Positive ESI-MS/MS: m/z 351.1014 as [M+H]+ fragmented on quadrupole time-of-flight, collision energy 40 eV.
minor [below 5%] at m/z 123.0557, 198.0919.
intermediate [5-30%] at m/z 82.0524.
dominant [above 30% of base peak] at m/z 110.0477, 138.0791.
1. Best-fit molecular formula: C16H18N2O5S
2. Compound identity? 5-[(1-ethyl-2-oxo-1,2-dihydropyridin-3-yl)sulfamoyl]-2,3-dimethylbenzoic acid
3. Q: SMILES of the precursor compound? CCn1cccc(NS(=O)(=O)c2cc(C)c(C)c(C(=O)O)c2)c1=O
